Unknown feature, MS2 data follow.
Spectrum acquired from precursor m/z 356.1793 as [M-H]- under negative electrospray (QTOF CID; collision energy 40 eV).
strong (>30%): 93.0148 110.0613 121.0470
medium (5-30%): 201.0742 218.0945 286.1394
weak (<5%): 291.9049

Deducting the [M-H]- adduct from the precursor gives 356.1793 + 1.0073 = 357.1866 Da.
Elemental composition C17H25F2N3O3 (+0.5 ppm, RDBE 6), picked from 46 formulas within 10 ppm.
Fragment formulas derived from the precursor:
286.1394 C13H18F2N3O2-, loss of C4H6O
201.0742 C10H11F2O2-, loss of C7H13N3O
121.0470 C5H7F2O-, loss of C12H17N3O2
110.0613 C6H8NO-, loss of C11H16F2N2O2
93.0148 C6H2F-, loss of C11H22FN3O3
Record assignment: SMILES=CCn1ccnc1C(NC(=O)C(F)(F)C1(O)CCC1)C1CCOCC1; formula=C17H25F2N3O3
Alternative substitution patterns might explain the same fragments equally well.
